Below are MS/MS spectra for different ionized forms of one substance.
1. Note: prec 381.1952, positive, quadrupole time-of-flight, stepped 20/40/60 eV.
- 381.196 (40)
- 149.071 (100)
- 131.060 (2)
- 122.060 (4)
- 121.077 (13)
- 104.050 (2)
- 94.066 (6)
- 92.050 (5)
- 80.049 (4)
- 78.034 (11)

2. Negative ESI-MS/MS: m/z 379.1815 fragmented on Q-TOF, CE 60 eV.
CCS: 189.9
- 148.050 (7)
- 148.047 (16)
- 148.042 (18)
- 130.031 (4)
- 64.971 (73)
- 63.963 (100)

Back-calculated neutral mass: 380.1879 from 381.1952 as [M+H]+; 380.1888 from 379.1815 as [M-H]-.
Formula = C18H28N4O3S
Fragments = from the [M+H]+ precursor, 149.071 C8H9N2O+; 121.077 C7H9N2+; 94.066 C6H8N+; 92.050 C6H6N+; 78.034 C5H4N+
Smiles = CN(C)c1ncccc1C(=O)N1CCCC(S(=O)(=O)NC2CCCC2)C1
